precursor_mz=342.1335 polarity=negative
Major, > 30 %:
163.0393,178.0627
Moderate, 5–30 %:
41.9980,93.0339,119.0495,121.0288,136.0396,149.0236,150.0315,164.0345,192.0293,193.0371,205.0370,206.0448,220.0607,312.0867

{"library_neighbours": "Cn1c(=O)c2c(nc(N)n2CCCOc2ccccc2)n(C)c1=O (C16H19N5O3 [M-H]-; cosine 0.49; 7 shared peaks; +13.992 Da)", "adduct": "[M-H]-", "neutral_mass": "343.1420", "candidate_formulas": "C14H30ClNO2S2 (+0.4 ppm), C13H30NO3PS2 (+0.9 ppm), C19H21NO5 (-3.5 ppm), C13H19F2N7S (+5.0 ppm); 29 CHNOPSFCl formulas within 5 ppm", "formula": "C19H21NO5", "fragments": "312.0867 C17H14NO5-, 220.0607 C11H10NO4-, 206.0448 C10H8NO4-, 205.0370 C10H7NO4-, 178.0627 C10H10O3-, 163.0393 C9H7O3-, 121.0288 C7H5O2-, 93.0339 C6H5O-", "class": "Phenylpropanoids and polyketides / Cinnamic acids and derivatives", "smiles": "COc1cc(C=CC(=O)NCCc2ccc(O)cc2)cc(OC)c1O", "name": "N-Trans-Sinapoyltyramine", "instrument": "Orbitrap ID-X", "collision_energy": "NCE 60"}
